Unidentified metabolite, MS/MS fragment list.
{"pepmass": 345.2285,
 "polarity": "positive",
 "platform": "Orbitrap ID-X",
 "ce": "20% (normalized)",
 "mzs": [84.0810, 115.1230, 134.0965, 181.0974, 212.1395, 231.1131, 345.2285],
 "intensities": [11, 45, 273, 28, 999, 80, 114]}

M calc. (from [M+H]+): 345.2285 - 1.0073 = 344.2212 Da
Note: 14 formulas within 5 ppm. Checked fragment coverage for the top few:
C19H28N4O2 0.0 ppm, 100%
C9H26F2N10O2 +1.2 ppm, 79%
C16H29FN4O3 -3.3 ppm, 94%
Chosen: C19H28N4O2. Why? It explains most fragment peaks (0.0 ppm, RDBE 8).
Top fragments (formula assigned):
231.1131 C13H15N2O2+, loss of C6H14N2
212.1395 C10H18N3O2+, loss of C9H11N
134.0965 C9H12N+, loss of C10H17N3O2
115.1230 C6H15N2+, loss of C13H14N2O2
Pieces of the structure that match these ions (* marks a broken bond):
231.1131 *C(=O)CCNC(=O)N1CCc2ccccc2C1
212.1395 *C(=O)NCCC(=O)N1CCCC(NC)C1
134.0965 *N1CCc2ccccc2C1
115.1230 *N1CCCC(NC)C1
Identified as CNC1CCCN(C(=O)CCNC(=O)N2CCc3ccccc3C2)C1 (molecular formula C19H28N4O2).
